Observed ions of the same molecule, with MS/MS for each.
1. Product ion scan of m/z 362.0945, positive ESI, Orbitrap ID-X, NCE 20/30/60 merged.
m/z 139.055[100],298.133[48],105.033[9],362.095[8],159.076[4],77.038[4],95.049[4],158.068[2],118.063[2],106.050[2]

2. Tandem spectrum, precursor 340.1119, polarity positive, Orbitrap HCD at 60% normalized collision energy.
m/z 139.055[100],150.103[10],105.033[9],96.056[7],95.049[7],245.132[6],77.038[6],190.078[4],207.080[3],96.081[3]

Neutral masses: 339.1053 from 362.0945 as [M+Na]+; 339.1046 from 340.1119 as [M+H]+.
Q: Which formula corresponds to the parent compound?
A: C15H18FN3O3S
Q: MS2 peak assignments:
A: from the [M+Na]+ precursor, 105.033 C7H5O+; 77.038 C6H5+
Q: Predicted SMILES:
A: c1(CS(=O)(=O)c2nnc3n2CCCCC3)ccc(OC)c(F)c1
